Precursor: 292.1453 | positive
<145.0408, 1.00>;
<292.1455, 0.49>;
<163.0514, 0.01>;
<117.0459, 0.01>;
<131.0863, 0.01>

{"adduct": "[M+H]+", "neutral_mass": "291.1372", "formula": "C18H17N3O", "precursor_ion": "C18H18N3O+", "smiles": "O=C(c1cccc2cn[nH]c12)N1CC(Cc2ccccc2)C1", "instrument": "Bruker timsTOF Pro 2", "collision_energy": "20 eV", "ccs": "168.3"}
